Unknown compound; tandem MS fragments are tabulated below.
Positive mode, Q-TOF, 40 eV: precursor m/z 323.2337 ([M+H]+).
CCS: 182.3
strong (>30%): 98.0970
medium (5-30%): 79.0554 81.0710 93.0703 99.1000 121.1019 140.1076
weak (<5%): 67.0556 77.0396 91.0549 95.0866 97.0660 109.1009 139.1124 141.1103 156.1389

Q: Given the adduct [M+H]+, what is the neutral mass? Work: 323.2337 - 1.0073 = 322.2264 Da.
Mass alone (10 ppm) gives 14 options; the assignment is C18H30N2O3, error +2.4 ppm, RDBE 5.
The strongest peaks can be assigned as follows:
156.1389 C9H18NO+, loss of C9H13NO2
140.1076 C8H14NO+, loss of C10H17NO2
121.1019 C9H13+, loss of C9H18N2O3
98.0970 C6H12N+, loss of C12H19NO3
95.0866 C7H11+, loss of C11H20N2O3
93.0703 C7H9+, loss of C11H22N2O3
81.0710 C6H9+, loss of C12H22N2O3
79.0554 C6H7+, loss of C12H24N2O3
Fragment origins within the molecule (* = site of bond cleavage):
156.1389 *N1CCC12CCC(CO)CC2
140.1076 *C(CC1CCC1)NC(C)=O
98.0970 *NC(*)CC1CCC1
81.0710 *C(*)CC1CCC1
Answer: N-[(2R)-3-cyclobutyl-1-[7-(hydroxymethyl)-1-azaspiro[3.5]nonan-1-yl]-1-oxopropan-2-yl]acetamide; C18H30N2O3; CC(=O)NC(CC1CCC1)C(=O)N1CCC12CCC(CO)CC2
